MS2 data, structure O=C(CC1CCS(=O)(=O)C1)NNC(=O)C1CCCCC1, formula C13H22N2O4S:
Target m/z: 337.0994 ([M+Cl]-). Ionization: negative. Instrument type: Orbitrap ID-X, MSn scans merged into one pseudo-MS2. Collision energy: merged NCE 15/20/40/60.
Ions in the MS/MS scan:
TALL (>30%): m/z 63.9623 [O2S-],141.1032 [C7H13N2O-],301.1226 [C13H21N2O4S-]
MEDIUM (5-30%): m/z 41.9984 [CNO-],64.9701 [HO2S-],78.9858 [CH3O2S-],159.0120 [C6H7O3S-]
SHORT (<5%): m/z 237.1607 [C13H21N2O2-]
